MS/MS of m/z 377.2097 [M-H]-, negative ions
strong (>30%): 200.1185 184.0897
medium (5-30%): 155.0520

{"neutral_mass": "378.2168", "formula": "C21H26N6O", "smiles": "Cc1nc(C(=O)Nc2cnc(C(C)(C)C)nc2)nn1-c1ccccc1C(C)C", "instrument": "Bruker timsTOF Pro 2", "collision_energy": "60 eV", "ccs": "212.5"}
